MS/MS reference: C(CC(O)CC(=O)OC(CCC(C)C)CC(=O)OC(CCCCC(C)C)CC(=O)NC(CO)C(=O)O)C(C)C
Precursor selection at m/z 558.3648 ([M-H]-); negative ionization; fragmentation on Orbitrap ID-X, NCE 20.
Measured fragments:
159.1019/11 "C8H15O3-"
256.1536/51 "C13H22NO4-"
274.1647/5 "C13H24NO5-"
398.2524/100 "C21H36NO6-"
